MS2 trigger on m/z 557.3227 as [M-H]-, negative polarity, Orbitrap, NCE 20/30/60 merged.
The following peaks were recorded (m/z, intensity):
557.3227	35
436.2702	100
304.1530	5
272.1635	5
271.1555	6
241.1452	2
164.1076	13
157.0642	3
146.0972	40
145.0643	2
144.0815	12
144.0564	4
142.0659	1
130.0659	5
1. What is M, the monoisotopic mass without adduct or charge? 558.3318
2. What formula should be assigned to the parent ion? C32H41N6O3-
3. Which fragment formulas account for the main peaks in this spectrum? 436.2702 C25H34N5O2-; 164.1076 C10H14NO-; 146.0972 C10H12N-
4. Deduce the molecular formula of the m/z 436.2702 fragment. C25H34N5O2-
5. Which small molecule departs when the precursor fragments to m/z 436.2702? C7H7NO
6. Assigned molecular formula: C32H42N6O3
7. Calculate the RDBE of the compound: 15
8. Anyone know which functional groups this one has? phenol; alcohol; tertiary amine; aniline nitrogen; benzene ring; pyridine; morpholine
9. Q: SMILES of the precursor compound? c1(NCCCN2CCOCC2)nc2ccc(CNc3cc(C)ccc3CCCO)cc2n1Cc1nc(C)ccc1O
